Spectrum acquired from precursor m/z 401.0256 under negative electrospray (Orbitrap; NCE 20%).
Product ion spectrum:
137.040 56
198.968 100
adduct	[M+Cl]-
candidate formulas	C11H18Cl2F2N2O5 (+0.3 ppm), C18H16F2O2S2 (+0.6 ppm), C15H15ClN4O3S (+2.3 ppm), C17H15FO6S (-3.1 ppm); 85 CHNOPSFCl formulas within 5 ppm
formula	C18H16F2O2S2
smiles	O=C(CSCCSCC(=O)c1ccc(F)cc1)c1ccc(F)cc1
